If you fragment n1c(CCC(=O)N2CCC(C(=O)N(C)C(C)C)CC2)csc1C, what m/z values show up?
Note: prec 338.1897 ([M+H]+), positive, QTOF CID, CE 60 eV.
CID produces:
70.995|245
84.081|36
85.011|360
112.022|1000
112.076|23
126.038|978
154.033|290
CCS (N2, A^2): 182.2
